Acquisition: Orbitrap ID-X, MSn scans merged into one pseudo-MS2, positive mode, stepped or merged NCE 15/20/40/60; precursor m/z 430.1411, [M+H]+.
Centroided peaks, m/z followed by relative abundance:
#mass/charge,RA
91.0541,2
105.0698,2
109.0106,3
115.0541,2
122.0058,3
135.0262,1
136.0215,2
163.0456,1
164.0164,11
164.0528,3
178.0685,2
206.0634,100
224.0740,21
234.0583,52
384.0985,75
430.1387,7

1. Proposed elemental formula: C19H22F3N3O3S
2. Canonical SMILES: CCOC(=O)c1c(NC(=O)Cn2nc(C(F)(F)F)cc2C)sc2c1CCC(C)C2
